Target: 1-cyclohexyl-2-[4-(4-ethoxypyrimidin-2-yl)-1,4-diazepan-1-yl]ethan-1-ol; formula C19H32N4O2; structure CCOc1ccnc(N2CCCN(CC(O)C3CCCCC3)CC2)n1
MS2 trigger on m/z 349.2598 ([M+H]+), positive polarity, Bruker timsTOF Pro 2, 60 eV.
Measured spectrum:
BIG PEAKS [over 30%]: 124.0515; 152.0828. MID-SIZE PEAKS [5 to 30%]: 95.0247; 82.0294; 150.0670; 164.0826; 138.0671; 178.0983; 72.0812; 180.1138; 105.0710; 117.0709.
CCS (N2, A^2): 189.4
